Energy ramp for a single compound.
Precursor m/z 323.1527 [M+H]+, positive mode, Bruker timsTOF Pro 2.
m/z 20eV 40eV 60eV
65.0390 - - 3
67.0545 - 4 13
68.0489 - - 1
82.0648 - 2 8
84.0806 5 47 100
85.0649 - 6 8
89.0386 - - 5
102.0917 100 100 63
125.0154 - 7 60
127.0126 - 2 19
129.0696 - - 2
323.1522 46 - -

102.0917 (C5H12NO+) rules the low-energy spectrum, and 84.0806 (C5H10N+) rules the high-energy one.
For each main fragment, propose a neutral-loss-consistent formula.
125.0154 C7H6Cl+, 102.0917 C5H12NO+, 84.0806 C5H10N+, 67.0545 C5H7+
Formula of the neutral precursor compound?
C17H23ClN2O2
Proposed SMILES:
O=C(NC1CCC(c2cccc(Cl)c2)C1)N1CCCC1CO
Q: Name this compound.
(2R)-N-[3-(3-chlorophenyl)cyclopentyl]-2-(hydroxymethyl)pyrrolidine-1-carboxamide
